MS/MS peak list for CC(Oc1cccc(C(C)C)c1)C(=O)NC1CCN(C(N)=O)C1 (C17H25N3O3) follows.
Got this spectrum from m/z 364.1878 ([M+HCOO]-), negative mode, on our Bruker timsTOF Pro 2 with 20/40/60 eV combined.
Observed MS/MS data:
ions = [(119.050,12,"C8H7O-"),(120.058,8,"C6H6N3-"),(134.097,8,"C9H12N-"),(135.081,83,"C9H11O-"),(203.155,60,"C13H19N2-"),(246.161,9,"C14H20N3O-"),(275.176,94,"C16H23N2O2-"),(318.182,100,"C17H24N3O3-")]
